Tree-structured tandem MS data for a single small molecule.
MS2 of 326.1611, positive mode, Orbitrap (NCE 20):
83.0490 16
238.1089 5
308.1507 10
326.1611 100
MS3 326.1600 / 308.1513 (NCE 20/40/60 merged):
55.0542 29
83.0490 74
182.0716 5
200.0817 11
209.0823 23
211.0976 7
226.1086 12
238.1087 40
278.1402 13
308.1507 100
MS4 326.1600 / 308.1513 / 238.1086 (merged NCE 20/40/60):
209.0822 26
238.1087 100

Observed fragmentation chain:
C17H20N5O2+, minus H2O gives C17H18N5O+, minus C4H6O gives C13H12N5+
So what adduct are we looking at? [M+H]+. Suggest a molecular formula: C17H19N5O2. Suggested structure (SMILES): Cc1nc(NCC2(O)CCOC2)c2cnn(-c3ccccc3)c2n1.
